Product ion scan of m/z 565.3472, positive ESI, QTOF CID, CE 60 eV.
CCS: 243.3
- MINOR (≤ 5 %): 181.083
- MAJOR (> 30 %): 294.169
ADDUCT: [2M+Na]+
NEUTRAL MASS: 271.1784
PRECURSOR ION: C28H50N2NaO8+
FRAGMENTS: 294.169 C14H25NNaO4+
FORMULA: C14H25NO4
RDBE: 3
GROUPS: amide, alcohol, methoxy, pyrrolidine
SMILES: COC1CC(CO)N(C(=O)COC2CCCCC2)C1
